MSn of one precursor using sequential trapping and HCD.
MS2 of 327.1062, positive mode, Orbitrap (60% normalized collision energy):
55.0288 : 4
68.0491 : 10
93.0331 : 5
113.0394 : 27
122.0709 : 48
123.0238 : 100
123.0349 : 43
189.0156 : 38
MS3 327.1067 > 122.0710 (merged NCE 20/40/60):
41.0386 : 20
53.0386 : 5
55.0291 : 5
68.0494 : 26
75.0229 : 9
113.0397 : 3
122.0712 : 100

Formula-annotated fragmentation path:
C14H14F3N4O2+ -(C8H6F3NO2)-> C6H8N3+
How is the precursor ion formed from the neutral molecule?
[M+H]+
Elemental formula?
C14H13F3N4O2
Structure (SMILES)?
O=C(NC1CCCn2ncnc21)c1ccccc1OC(F)(F)F
